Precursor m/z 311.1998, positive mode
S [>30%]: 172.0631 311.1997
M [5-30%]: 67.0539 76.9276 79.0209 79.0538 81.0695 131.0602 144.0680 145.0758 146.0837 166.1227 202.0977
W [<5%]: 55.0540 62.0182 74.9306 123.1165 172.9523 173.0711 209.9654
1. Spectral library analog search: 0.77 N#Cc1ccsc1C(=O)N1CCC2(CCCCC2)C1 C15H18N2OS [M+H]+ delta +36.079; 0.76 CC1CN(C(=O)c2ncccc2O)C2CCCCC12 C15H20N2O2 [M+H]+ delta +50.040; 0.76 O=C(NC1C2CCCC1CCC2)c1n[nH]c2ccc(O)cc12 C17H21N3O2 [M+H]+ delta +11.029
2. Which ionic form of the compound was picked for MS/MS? [M]+
3. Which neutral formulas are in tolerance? C16H26FN3O2 (-1.8 ppm), C19H25N3O (+1.9 ppm), C9H23F2N9O (+3.2 ppm); 8 CHNOPSFCl formulas within 5 ppm
4. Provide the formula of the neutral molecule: C19H25N3O
5. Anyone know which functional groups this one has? urea, benzene ring, indole
6. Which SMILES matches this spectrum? Cn1ccc2ccc(NC(=O)N3CC4CCCCCCC43)cc21
7. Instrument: Orbitrap ID-X
8. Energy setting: stepped or merged NCE 20/30/60
